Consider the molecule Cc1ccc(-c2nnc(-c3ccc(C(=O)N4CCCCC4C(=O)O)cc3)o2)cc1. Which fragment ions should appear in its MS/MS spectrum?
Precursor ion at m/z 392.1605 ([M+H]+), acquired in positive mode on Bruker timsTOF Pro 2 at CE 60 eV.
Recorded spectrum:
[
119.0500  100.0
91.0551  87.5
178.0788  30.5
179.0860  24.1
160.1134  20.9
90.0350  18.9
105.0343  18.4
216.1031  12.1
238.0868  10.8
118.0662  9.4
159.1049  8.7
149.0244  8.6
188.1078  6.7
133.0293  6.1
77.0396  5.9
263.0816  5.6
]
